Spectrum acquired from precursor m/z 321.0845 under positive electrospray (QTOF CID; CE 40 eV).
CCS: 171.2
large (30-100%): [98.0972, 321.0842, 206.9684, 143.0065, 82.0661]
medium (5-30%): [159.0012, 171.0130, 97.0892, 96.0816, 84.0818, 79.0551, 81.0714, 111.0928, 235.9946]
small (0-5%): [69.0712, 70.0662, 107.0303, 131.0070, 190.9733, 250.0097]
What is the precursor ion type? [M+H]+
What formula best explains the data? C13H18ClFN2O2S
Suggested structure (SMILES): c1c(F)c(C)cc(S(=O)(=O)NCC2CCCNC2)c1Cl
Identify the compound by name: 2-chloro-4-fluoro-5-methyl-N-[(piperidin-3-yl)methyl]benzene-1-sulfonamide
